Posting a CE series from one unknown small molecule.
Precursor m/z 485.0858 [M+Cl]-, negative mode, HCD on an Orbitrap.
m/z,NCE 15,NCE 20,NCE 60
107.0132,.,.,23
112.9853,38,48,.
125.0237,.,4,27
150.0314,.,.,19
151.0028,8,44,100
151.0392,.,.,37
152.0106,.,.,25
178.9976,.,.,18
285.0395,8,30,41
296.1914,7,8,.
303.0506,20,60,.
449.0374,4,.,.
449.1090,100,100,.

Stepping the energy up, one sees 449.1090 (C21H21O11-) lose its lead to 151.0028 (C7H3O4-).
Major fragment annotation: 449.1090 C21H21O11-; 303.0506 C15H11O7-; 285.0395 C15H9O6-; 178.9976 C8H3O5-; 152.0106 C7H4O4-; 151.0392 C8H7O3-; 151.0028 C7H3O4-; 150.0314 C8H6O3-
Assigned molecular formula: C21H22O11
What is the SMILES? C1(O)C(OC2C(=O)c3c(O)cc(O)cc3OC2c2ccc(O)c(O)c2)OC(C)C(O)C1O
